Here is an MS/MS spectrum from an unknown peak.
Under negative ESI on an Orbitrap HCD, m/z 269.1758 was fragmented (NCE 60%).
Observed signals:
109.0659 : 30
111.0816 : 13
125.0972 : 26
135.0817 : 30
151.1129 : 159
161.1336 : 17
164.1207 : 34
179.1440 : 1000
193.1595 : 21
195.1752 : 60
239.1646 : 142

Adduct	[M-H]-
Formula	C15H26O4
Smiles	CC1CCC2C(C)(C)CC(C)(CO)C2(O)C1C(=O)O
